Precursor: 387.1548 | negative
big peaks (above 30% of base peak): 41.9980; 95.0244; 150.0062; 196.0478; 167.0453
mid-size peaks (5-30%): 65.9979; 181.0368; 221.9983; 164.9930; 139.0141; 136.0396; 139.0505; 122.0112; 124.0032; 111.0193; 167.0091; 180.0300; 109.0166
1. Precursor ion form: [M-H]-
2. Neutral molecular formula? C20H24N2O6
3. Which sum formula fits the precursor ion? C20H23N2O6-
4. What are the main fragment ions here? 196.0478 C8H8N2O4-; 181.0368 C8H7NO4-; 180.0300 C8H6NO4-; 167.0453 C7H7N2O3-; 136.0396 C7H6NO2-; 41.9980 CNO-
5. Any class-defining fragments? 41.9980 = cyanate
6. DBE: 10
7. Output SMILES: CCOC(=O)c1c(OCc2ccccc2)c(=O)ccn1NC(=O)OC(C)(C)C
8. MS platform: Orbitrap ID-X
9. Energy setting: NCE 60
